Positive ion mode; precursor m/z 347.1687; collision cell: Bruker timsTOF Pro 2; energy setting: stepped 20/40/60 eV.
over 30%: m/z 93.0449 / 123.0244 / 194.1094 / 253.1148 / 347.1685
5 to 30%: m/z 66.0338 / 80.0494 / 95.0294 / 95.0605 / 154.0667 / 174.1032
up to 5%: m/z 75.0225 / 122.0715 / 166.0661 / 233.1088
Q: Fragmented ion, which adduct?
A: [M+H]+
Q: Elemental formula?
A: C18H20F2N4O
Q: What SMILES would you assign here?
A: CN(CC1CC(F)CN1Cc1cncnc1)C(=O)c1ccccc1F
Q: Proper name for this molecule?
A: 2-fluoro-N-{[(2S,4S)-4-fluoro-1-[(pyrimidin-5-yl)methyl]pyrrolidin-2-yl]methyl}-N-methylbenzamide
